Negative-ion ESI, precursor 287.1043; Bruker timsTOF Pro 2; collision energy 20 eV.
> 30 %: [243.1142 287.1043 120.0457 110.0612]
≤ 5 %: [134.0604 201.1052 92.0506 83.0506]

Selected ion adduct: [M-H]-. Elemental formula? C15H16N2O4. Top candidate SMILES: c1ccc(C(=O)O)cc1C(=O)NCCc1c(C)noc1C.
